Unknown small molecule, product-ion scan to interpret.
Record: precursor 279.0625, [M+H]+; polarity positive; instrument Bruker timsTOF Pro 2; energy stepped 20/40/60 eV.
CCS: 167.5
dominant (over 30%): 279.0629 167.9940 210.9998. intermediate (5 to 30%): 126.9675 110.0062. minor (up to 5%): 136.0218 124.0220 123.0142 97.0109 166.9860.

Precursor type [M+H]+; M(neutral) = 279.0625 - 1.0073 = 278.0552 Da.
Of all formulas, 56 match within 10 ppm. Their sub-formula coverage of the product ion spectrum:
C5H16ClFN6S2 +0.7 ppm, 92%
C9H11FN2O7 +0.7 ppm, 89%
C7H13F3N2O4S +1.5 ppm, 86%
C13H14N2OS2 +1.7 ppm, 100%
Chosen: C13H14N2OS2. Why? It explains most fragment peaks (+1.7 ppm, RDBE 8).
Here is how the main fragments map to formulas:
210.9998 C8H7N2OS2+, loss of C5H8
167.9940 C7H6NS2+, loss of C6H9NO
It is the C13H14N2OS2 compound drawn as CC(NC(=O)c1cnc(-c2ccsc2)s1)C1CC1.
